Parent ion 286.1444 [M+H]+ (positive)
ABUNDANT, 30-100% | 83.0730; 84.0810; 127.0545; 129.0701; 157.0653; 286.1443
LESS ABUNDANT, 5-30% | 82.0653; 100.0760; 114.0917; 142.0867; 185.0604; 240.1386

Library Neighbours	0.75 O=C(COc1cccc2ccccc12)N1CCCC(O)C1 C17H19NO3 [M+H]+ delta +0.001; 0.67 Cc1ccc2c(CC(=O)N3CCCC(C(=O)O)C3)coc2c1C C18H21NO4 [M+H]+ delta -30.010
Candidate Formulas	C10H25ClN3O2P (-0.6 ppm), C17H19NO3 (+2.2 ppm), C9H23N3O5S (+4.5 ppm), C12H20ClN5O (+5.2 ppm); 24 CHNOPSFCl formulas within 10 ppm
Formula	C17H19NO3
Precursor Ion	C17H20NO3+
Fragments	157.0653 C11H9O+; 142.0867 C7H12NO2+; 129.0701 C10H9+; 127.0545 C10H7+; 114.0917 C6H12NO+; 84.0810 C5H10N+; 83.0730 C5H9N+; 82.0653 C5H8N+
Name	1-(3-hydroxypiperidin-1-yl)-2-(naphthalen-2-yloxy)ethan-1-one
Smiles	O=C(COc1ccc2ccccc2c1)N1CCCC(O)C1
Instrument	Bruker timsTOF Pro 2
Collision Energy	stepped 20/40/60 eV
Ccs	171.1
